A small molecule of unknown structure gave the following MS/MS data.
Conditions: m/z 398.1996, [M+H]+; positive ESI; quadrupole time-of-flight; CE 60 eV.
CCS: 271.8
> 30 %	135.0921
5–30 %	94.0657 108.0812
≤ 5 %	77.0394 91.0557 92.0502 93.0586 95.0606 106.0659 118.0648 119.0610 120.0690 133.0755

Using [M+H]+, the arithmetic 398.1996 - 1.0073 gives 397.1923 Da for M.
Formula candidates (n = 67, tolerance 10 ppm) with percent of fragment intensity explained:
C16H27F4N5S 0.0 ppm, 100%
C21H24FN5O2 +2.3 ppm, 100%
C24H23N5O +5.2 ppm, 100%
While C21H24FN5O2 and C24H23N5O explain an equal share of the peaks, the assignment goes to C21H24FN5O2 (+2.3 ppm, RDBE 12).
Sub-formulas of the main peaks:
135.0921 C8H11N2+, loss of C13H14FN3O2
108.0812 C7H10N+, loss of C14H15FN4O2
Parts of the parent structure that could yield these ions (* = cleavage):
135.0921 *C1CCCc2c1cnn2C
ID: CN(C(=O)CCCc1nc(-c2ccc(F)cc2)no1)C1CCCc2c1cnn2C  FORMULA: C21H24FN5O2
